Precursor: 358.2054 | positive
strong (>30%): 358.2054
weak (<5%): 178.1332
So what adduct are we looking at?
[M+H]+
Mass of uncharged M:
357.1987
Candidate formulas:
C18H29ClFN3O (-0.5 ppm), C19H27N5S (-1.7 ppm), C18H31NO4S (+2.1 ppm); 20 CHNOPSFCl formulas within 5 ppm
Best-fit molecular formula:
C19H27N5S
What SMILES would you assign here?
CC(C)(C)c1cc(N2CCN(Cc3csc(C4CC4)n3)CC2)ncn1
Instrument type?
Orbitrap ID-X
CE:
NCE 20%
